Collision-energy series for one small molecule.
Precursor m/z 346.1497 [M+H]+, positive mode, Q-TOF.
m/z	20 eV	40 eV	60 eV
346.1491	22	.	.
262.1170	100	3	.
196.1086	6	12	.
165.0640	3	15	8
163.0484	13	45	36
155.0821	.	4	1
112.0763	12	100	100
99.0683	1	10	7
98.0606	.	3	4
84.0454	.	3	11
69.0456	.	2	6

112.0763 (C6H10NO+) becomes the base peak at high energy, while 262.1170 (C11H15F3N3O+) holds that role at low energy.
Which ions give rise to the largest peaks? 262.1170 C11H15F3N3O+; 196.1086 C9H14N3O2+; 165.0640 C6H8F3N2+; 163.0484 C6H6F3N2+; 112.0763 C6H10NO+; 84.0454 C4H6NO+. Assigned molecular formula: C14H18F3N5O2. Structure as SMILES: Cc1noc(C2C(C)OCCN2Cc2nccn2CC(F)(F)F)n1.
